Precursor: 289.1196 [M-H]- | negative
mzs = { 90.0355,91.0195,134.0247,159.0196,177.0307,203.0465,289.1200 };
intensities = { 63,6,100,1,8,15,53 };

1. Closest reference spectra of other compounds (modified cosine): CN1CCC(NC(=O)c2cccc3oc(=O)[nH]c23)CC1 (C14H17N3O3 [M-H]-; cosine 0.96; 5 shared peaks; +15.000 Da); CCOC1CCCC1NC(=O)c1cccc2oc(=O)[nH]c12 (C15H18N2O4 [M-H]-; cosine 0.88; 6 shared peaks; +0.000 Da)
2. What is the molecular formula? C15H18N2O4
3. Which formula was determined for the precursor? C15H17N2O4-
4. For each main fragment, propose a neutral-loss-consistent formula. 203.0465 C10H7N2O3-; 134.0247 C7H4NO2-; 90.0355 C6H4N-
5. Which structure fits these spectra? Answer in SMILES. CC1(C)CC(NC(=O)c2cccc3oc(=O)[nH]c23)CCO1
6. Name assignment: N-(2,2-dimethyloxan-4-yl)-2-oxo-2,3-dihydro-1,3-benzoxazole-4-carboxamide
7. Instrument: Bruker timsTOF Pro 2
8. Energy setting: 40 eV
9. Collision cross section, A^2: 171.4
